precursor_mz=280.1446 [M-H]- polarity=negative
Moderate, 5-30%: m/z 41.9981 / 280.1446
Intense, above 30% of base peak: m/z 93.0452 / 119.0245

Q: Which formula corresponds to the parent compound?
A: C17H19N3O
Q: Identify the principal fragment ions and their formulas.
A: 119.0245 C6H3N2O-, 93.0452 C5H5N2-, 41.9981 CNO-
Q: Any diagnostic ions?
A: 41.9981 = cyanate
Q: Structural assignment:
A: O=C(Nc1ccncc1)N1CCC(Cc2ccccc2)C1
Q: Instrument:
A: Orbitrap ID-X
Q: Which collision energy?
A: 45% (normalized)
